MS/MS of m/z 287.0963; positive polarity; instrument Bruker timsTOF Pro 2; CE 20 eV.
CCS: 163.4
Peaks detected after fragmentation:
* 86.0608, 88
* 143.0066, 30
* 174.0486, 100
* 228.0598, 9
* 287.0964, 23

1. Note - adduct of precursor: [M+H]+
2. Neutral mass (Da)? 286.0884
3. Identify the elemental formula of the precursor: C13H17ClFN2O2+
4. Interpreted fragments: 228.0598 C11H12ClFNO+; 174.0486 C8H10ClFN+; 143.0066 C7H5ClF+; 86.0608 C4H8NO+
5. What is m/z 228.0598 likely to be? C11H12ClFNO+
6. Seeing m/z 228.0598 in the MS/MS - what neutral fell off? C2H5NO
7. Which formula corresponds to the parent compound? C13H16ClFN2O2
8. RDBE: 6
9. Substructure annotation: amide; secondary amine; benzene ring; morpholine; aryl fluoride; aryl chloride
10. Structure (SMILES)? c1c(F)ccc(CN(C)C(=O)C2COCCN2)c1Cl
